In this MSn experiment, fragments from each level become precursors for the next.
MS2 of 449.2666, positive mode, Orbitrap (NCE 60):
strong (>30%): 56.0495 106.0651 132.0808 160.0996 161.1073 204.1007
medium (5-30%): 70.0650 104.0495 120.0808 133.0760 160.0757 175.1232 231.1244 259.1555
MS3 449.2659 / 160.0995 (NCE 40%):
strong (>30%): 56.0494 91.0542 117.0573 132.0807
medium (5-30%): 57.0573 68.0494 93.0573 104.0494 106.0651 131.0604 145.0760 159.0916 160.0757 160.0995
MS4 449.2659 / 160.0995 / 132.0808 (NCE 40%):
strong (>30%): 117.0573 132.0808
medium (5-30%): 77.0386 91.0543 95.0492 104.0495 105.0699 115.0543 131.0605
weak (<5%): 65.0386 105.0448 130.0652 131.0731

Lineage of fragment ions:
C25H33N6O2+, minus C15H21N4O2 gives C10H12N2+, minus CH2N gives C9H10N+
Q: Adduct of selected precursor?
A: [M+H]+
Q: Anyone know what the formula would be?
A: C25H32N6O2
Q: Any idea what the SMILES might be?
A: Cc1cc(C)nc(-n2nc(C(C)(C)C)cc2OCC(=O)N2CCN(c3ccccc3)CC2)n1
